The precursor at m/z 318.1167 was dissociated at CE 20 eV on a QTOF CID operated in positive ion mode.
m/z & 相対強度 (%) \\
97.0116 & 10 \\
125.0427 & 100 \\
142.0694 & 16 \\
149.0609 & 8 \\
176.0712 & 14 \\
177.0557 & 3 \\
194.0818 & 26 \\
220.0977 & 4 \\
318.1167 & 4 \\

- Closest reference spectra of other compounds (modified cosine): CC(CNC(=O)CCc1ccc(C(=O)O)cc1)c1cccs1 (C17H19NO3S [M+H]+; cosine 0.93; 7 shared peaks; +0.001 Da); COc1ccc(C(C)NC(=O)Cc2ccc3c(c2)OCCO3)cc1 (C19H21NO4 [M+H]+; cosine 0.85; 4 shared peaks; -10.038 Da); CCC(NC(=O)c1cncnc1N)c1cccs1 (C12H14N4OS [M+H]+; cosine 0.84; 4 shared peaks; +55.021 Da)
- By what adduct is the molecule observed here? [M+H]+
- Which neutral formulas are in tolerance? C14H20FNO4S (-0.9 ppm), C17H19NO3S (+2.7 ppm), C12H26Cl2NO2P (+5.1 ppm); 48 CHNOPSFCl formulas within 10 ppm
- From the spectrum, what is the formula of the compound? C17H19NO3S
- Note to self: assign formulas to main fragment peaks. 194.0818 C10H12NO3+; 142.0694 C7H12NS+; 125.0427 C7H9S+
- Present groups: carboxylic acid, amide, benzene ring, thiophene
- Name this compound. 4-(2-{[1-(thiophen-2-yl)propan-2-yl]carbamoyl}ethyl)benzoic acid
- Proposed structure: CC(Cc1cccs1)NC(=O)CCc1ccc(C(=O)O)cc1
